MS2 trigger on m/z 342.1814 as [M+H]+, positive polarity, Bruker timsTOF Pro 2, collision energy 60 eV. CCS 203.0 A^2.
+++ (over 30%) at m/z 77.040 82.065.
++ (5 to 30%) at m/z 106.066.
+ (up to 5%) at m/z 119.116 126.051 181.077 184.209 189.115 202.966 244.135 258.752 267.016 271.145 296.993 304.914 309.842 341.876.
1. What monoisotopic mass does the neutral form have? 341.1739
2. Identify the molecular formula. C19H23N3O3
3. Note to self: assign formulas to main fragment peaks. 106.066 C7H8N+, 82.065 C5H8N+, 77.040 C6H5+
4. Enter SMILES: COC1CC(COc2cccnc2)N(C(=O)Cc2ccncc2C)C1
5. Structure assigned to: 1-[(2S,4R)-4-methoxy-2-[(pyridin-3-yloxy)methyl]pyrrolidin-1-yl]-2-(3-methylpyridin-4-yl)ethan-1-one
